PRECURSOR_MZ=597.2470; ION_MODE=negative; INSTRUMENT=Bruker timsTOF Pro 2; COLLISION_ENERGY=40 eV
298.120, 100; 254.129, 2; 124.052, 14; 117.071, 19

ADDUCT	[2M-H]-
NEUTRAL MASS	299.1270
FORMULA	C16H17N3O3
FRAGMENTS	298.120 C16H16N3O3-; 124.052 C5H6N3O-; 117.071 C9H9-
GROUPS	carboxylic acid; amide; benzene ring; pyrrolidine; pyrazole
SMILES	Cn1cc(C(=O)N2CC(C(=O)O)C(c3ccccc3)C2)cn1
